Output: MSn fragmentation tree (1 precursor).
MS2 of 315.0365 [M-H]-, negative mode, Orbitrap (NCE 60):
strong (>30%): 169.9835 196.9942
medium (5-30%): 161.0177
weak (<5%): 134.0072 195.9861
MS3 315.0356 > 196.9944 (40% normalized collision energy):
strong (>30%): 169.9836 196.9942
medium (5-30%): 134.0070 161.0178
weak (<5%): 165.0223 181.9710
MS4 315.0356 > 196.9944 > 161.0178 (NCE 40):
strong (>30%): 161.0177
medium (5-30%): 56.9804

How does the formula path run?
C16H12ClN2OS- -(C8H6O)-> C8H6ClN2S- -(ClH)-> C8H5N2S-
FORMULA: C16H13ClN2OS
SMILES: Cc1cc2sc(NC(=O)Cc3ccccc3)nc2cc1Cl
